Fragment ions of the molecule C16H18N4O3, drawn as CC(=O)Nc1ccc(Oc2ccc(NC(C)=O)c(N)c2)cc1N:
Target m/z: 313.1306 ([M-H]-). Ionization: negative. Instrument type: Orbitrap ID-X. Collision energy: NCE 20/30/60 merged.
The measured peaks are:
mass/charge,height
121.040,15
122.047,51
124.039,4
146.047,4
165.066,9
229.108,100
271.118,97
313.128,36
